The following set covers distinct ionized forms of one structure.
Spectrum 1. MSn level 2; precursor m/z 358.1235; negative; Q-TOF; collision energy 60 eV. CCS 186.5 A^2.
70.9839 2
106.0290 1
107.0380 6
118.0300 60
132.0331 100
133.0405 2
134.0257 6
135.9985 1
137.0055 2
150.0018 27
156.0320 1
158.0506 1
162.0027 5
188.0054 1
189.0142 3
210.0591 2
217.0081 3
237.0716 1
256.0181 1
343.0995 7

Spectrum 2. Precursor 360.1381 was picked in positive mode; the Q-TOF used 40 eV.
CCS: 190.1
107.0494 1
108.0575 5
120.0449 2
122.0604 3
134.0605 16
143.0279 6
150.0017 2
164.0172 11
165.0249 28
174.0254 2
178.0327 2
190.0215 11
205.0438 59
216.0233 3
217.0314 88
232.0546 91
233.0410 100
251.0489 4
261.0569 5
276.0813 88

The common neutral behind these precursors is 359.1308 from 358.1235 as [M-H]-; 359.1308 from 360.1381 as [M+H]+.
1. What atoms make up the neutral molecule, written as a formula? C18H21N3O3S
2. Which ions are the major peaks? from the [M-H]- precursor, 343.0995 C17H17N3O3S-; 189.0142 C9H5N2OS-; 162.0027 C8H4NOS-; 107.0380 C6H5NO-
3. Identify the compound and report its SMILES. COc1ccc(Nc2nc(C(=O)N3CCOCC3C3CC3)cs2)cc1
